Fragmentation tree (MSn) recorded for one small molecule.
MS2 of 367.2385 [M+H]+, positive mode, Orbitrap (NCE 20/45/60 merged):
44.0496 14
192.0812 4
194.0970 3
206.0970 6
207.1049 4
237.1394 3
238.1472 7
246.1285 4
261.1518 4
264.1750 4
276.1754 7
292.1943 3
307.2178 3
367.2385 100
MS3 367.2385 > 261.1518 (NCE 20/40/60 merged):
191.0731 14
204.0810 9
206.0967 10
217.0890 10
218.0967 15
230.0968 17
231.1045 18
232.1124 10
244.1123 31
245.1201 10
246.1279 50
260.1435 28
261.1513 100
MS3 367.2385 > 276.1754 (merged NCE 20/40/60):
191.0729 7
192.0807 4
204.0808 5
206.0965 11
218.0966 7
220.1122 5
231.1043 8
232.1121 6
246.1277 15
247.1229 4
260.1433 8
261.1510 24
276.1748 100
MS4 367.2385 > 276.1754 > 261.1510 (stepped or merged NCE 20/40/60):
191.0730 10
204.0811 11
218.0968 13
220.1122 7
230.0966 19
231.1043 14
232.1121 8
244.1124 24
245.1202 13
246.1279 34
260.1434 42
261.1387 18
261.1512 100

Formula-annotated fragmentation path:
C23H31N2O2+ -(C4H12NO2)-> C19H19N+
C23H31N2O2+ -(C3H9NO2)-> C20H22N+ -(CH3)-> C19H19N+
Formula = C23H30N2O2
Class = Alkaloids and derivatives > Ergoline and derivatives > Clavines and derivatives
Np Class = Alkaloids; Tryptophan alkaloids
Smiles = C=CC(C)(C)c1[nH]c2cccc3c2c1CC1C3C(OC(C)=O)C(C)CN1C
Name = Fumigaclavine C
